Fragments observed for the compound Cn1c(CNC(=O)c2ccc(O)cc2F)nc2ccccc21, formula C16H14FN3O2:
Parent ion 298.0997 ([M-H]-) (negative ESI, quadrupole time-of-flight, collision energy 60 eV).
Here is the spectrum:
peak_mz: 91.018, 105.022, 110.017, 111.025, 117.046, 136.021, 146.025, 262.063
abundance: 424, 75, 199, 999, 45, 100, 71, 28
label: C6H3O-, C6H3NO-, -, C6H4FO-, -, C7H3FNO-, C8H4NO2-, C15H8N3O2-
Collision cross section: 174.4
